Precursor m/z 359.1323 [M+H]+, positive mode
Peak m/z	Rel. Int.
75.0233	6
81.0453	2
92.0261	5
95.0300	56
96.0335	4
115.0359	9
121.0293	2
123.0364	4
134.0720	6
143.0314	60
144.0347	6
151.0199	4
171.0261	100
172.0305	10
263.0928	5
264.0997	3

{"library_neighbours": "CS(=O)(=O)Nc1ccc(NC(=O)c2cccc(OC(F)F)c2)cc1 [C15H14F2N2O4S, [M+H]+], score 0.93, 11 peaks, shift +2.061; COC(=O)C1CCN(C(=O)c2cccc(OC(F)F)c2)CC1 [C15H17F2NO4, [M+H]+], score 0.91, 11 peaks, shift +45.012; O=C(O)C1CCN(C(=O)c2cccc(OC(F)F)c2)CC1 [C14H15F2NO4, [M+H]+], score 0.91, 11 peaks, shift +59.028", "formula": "C18H16F2N4O2", "smiles": "O=C(Nc1ccc2nnc(C3CCC3)n2c1)c1cccc(OC(F)F)c1", "instrument": "Bruker timsTOF Pro 2", "collision_energy": "60 eV", "ccs": "189.0"}
